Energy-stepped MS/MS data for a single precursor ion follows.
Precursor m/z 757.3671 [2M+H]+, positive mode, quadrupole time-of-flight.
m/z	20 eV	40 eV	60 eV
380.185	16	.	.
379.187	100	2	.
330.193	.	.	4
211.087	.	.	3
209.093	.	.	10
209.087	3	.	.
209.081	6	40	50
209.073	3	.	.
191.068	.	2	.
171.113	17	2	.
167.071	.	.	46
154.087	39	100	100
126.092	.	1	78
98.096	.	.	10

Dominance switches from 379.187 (C19H27N2O6+) to 154.087 (C8H12NO2+) across the collision energy range.
1. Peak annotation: 379.187 C19H27N2O6+; 209.081 C11H13O4+; 171.113 C8H15N2O2+; 167.071 C9H11O3+; 154.087 C8H12NO2+; 126.092 C7H12NO+
2. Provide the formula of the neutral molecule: C19H26N2O6
3. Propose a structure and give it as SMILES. OC(=O)CC(NC(=O)CN1CCCCCC1=O)c1ccc(OC)c(OC)c1
4. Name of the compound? 3-(3,4-dimethoxyphenyl)-3-[2-(2-oxoazepan-1-yl)acetamido]propanoic acid
